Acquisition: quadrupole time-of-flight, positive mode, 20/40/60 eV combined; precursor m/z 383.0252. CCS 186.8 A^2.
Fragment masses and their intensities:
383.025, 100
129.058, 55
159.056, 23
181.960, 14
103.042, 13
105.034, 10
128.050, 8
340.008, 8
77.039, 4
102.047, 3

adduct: [M+H]+
formula: C16H11BrN6O
smiles: Brc1ccc(-c2nnn(Cc3noc(-c4ccccc4)n3)n2)cc1
name: 5-(4-bromophenyl)-2-[(5-phenyl-1,2,4-oxadiazol-3-yl)methyl]-2H-1,2,3,4-tetrazole
